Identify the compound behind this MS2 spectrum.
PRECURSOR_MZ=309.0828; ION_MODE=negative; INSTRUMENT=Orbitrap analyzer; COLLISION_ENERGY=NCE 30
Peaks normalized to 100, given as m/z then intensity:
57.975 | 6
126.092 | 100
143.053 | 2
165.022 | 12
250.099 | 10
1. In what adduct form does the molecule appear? [M-H]-
2. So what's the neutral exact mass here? 310.0907
3. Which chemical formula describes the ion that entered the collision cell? C15H18ClN2OS-
4. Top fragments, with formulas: 57.975 CNS-
5. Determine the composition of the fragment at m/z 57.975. CNS-
6. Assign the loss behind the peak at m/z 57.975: C14H18ClNO
7. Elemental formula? C15H19ClN2OS
8. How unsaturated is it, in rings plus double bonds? 7
9. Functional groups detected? amide; aniline nitrogen; benzene ring; aryl chloride
10. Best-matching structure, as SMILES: Cc1ccc(NC(=S)NC(=O)C2CCCCC2)cc1Cl
